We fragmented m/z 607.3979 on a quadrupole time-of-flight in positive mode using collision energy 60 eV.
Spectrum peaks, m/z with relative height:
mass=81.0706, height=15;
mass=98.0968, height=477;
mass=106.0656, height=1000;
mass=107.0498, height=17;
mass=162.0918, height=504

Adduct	[2M+H]+
Neutral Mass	303.1947
Formula	C17H25N3O2
Precursor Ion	C34H51N6O4+
Fragments	162.0918 C10H12NO+, 106.0656 C7H8N+, 98.0968 C6H12N+
Smiles	CCNC(=O)c1ccc(CNC(=O)C2(N)CCCCC2)cc1
